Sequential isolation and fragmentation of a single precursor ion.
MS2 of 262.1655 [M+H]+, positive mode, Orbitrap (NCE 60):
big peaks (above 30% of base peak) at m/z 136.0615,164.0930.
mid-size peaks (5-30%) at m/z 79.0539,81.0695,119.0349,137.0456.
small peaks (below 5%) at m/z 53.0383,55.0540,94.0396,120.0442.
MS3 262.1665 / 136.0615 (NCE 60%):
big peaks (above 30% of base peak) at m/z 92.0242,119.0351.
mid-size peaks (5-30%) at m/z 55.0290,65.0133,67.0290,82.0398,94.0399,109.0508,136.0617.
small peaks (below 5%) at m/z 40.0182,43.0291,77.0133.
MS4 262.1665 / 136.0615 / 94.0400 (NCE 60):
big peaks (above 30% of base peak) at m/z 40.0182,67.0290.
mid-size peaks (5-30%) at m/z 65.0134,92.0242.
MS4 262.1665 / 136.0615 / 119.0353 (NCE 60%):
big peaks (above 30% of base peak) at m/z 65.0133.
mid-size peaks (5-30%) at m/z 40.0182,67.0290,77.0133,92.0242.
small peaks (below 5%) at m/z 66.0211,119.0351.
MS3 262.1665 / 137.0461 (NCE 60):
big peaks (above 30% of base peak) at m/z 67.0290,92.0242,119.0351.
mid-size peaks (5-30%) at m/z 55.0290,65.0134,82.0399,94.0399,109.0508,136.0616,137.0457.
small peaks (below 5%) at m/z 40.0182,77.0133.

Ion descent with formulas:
C13H20N5O+, minus C8H14O gives C5H6N5+, minus CH2N2 gives C4H4N3+
C13H20N5O+, minus C8H14O gives C5H6N5+, minus H3N gives C5H3N4+
{"formula": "C13H19N5O", "smiles": "c12ncnc(NC3CCC(O)CC3)c1ncn2CC", "name": "(1r,4r)-4-[(9-ethyl-9H-purin-6-yl)amino]cyclohexan-1-ol"}
